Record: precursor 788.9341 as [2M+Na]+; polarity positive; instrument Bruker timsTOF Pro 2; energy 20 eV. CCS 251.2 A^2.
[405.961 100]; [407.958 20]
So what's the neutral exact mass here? 382.9728. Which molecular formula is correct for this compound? C17H10BrN3OS. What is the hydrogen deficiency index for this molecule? 14.
